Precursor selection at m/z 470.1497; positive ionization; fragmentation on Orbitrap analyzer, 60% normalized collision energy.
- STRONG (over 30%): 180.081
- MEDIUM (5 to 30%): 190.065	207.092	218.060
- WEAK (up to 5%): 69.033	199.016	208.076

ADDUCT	[M+H]+
NEUTRAL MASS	469.1425
FORMULA	C22H20F5N3O3
FRAGMENTS	207.092 C14H11N2+, 190.065 C14H8N+, 180.081 C13H10N+
RDBE	12
GROUPS	amide, lactam, benzene ring, trifluoromethyl
SMILES	CC(C)(C(=O)NCC(F)(F)C(F)(F)F)C(=O)NC1C(=O)Nc2ccccc2-c2ccccc21
